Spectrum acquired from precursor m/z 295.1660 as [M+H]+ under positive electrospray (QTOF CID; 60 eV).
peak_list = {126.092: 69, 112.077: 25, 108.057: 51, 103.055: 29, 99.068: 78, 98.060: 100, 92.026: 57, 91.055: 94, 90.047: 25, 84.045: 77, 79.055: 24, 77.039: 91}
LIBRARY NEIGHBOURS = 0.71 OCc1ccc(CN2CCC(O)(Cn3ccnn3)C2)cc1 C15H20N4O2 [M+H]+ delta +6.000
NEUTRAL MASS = 294.1580
CANDIDATE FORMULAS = C15H22N2O4 (+2.6 ppm), C13H27O5P (-3.0 ppm), C8H19FN8O3 (+7.8 ppm); 22 CHNOPSFCl formulas within 10 ppm
FORMULA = C15H22N2O4
FRAGMENTS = 99.068 C5H9NO+; 98.060 C5H8NO+; 91.055 C7H7+; 84.045 C4H6NO+; 77.039 C6H5+
GROUPS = amide; methoxy; tertiary amine; benzene ring; morpholine
SMILES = COc1cccc(OCCN2CCOC(C)C2C(N)=O)c1
